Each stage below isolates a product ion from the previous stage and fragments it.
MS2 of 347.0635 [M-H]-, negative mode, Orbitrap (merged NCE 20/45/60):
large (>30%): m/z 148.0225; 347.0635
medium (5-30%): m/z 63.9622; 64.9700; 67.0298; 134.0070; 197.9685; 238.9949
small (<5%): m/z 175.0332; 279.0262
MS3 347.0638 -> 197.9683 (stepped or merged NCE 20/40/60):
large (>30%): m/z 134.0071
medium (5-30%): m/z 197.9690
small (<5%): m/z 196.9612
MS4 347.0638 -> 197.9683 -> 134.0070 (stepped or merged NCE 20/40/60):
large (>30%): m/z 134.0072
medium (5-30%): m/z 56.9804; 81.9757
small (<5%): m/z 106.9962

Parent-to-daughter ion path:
C15H15N4O2S2- -(C8H11N3)-> C7H4NO2S2- -(O2S)-> C7H4NS-
formula	C15H16N4O2S2
smiles	O=S(=O)(NC1CC(Cn2cccn2)C1)c1cnc2ccsc2c1
